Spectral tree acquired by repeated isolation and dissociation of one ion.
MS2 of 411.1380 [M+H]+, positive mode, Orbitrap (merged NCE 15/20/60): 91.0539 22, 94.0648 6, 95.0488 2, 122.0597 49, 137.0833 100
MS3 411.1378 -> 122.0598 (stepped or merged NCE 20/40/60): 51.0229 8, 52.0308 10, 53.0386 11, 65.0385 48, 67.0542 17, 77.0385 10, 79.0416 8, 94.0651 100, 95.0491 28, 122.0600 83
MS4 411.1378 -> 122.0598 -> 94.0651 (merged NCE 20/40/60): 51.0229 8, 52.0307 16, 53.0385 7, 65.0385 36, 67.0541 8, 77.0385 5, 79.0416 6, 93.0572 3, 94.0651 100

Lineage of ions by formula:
C22H23N2O4S+ -(C15H15NO3S)-> C7H8NO+ -(CO)-> C6H8N+
1. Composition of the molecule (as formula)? C22H22N2O4S
2. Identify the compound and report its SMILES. N(Cc1ccccc1)C(=O)c1ccc(S(=O)(=O)N(C)c2ccccc2OC)cc1
